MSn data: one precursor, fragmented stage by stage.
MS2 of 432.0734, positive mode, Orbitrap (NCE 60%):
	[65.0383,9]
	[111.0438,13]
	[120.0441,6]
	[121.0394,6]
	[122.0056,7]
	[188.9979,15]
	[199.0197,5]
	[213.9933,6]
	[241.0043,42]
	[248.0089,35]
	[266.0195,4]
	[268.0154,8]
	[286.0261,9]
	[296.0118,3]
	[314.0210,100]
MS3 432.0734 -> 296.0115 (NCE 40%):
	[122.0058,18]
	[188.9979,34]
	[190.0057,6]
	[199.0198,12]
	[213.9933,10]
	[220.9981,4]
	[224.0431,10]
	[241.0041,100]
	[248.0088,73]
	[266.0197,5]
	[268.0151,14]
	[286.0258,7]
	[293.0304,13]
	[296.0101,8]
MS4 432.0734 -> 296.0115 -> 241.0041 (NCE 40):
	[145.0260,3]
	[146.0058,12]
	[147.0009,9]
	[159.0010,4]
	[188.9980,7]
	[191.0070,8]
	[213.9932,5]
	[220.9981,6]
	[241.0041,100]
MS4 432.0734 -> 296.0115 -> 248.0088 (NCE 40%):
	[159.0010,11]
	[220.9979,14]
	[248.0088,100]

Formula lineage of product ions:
C19H13F3N5O2S+ -(C7H8N2O)-> C12H5F3N3OS+ -(C2HNO)-> C10H4F3N2S+
C19H13F3N5O2S+ -(C7H8N2O)-> C12H5F3N3OS+ -(CHFO)-> C11H4F2N3S+
Q: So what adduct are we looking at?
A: [M+H]+
Q: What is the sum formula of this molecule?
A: C19H12F3N5O2S
Q: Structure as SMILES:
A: c1(C(F)(F)F)cc(-c2cccs2)nc2cc(C(=O)NN=Cc3cccc(O)c3)nn12
